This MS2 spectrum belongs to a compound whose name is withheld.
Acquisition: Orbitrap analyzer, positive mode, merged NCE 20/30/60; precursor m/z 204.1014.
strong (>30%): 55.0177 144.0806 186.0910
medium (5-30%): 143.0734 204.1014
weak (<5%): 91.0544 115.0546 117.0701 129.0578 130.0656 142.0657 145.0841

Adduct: [M+H]+
Neutral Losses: H2O (water) to 186.0910; C2H4O2 (acetic acid) to 144.0806
Formula: C12H13NO2
Groups: carboxylic acid; benzene ring; indole
Smiles: Cc1cccc2[nH]cc(CCC(=O)O)c12
